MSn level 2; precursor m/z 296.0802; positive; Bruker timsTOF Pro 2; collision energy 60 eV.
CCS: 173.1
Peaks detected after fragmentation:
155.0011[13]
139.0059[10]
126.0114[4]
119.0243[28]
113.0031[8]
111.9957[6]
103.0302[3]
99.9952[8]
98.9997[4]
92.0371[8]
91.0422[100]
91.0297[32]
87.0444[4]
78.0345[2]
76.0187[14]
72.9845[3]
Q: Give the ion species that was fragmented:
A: [M+H]+
Q: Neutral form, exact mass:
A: 295.0724
Q: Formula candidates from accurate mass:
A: C13H14ClN3O3 (+1.9 ppm), C9H15F2N5S2 (-2.6 ppm), C7H15ClN7O2P (+5.4 ppm), C7H16ClF2N3O5 (-5.9 ppm), C13H14ClF4N (-7.3 ppm); 44 CHNOPSFCl formulas within 10 ppm
Q: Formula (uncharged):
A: C13H14ClN3O3
Q: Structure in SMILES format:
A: CCOC1(c2nnc(-c3ccncc3Cl)o2)CCOC1
